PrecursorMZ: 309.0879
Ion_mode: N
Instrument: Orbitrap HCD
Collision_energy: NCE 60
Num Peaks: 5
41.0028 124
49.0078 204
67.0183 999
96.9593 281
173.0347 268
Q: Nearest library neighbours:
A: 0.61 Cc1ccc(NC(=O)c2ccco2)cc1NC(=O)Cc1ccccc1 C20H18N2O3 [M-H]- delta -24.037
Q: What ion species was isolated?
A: [M-H]-
Q: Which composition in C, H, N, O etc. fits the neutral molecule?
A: C17H14N2O4
Q: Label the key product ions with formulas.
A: 67.0183 C4H3O-, 49.0078 C4H-
Q: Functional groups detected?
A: amide; benzene ring; furan
Q: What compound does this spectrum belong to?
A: N-[5-(2-furoylamino)-2-methylphenyl]-2-furamide
Q: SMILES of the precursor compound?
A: o1cccc1C(=O)Nc1ccc(C)c(NC(=O)c2ccco2)c1
